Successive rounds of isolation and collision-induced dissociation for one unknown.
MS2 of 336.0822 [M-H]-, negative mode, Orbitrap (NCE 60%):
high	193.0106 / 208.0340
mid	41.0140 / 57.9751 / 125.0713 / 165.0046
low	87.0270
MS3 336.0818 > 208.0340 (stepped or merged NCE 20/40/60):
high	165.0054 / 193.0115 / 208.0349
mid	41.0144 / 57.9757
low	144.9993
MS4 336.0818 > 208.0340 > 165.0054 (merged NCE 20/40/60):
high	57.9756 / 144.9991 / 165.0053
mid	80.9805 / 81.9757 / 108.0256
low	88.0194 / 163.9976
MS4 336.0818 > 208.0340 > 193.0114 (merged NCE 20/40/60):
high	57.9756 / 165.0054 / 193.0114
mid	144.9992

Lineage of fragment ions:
C15H15FN3O3S- -(C6H8O3)-> C9H7FN3S- -(CH3N2)-> C8H4FNS-
C15H15FN3O3S- -(C6H8O3)-> C9H7FN3S- -(CH3)-> C8H4FN3S-
1. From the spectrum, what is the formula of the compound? C15H16FN3O3S
2. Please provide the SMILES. O=C(O)CSc1nnc(-c2ccc(F)cc2)n1CC1CCCO1
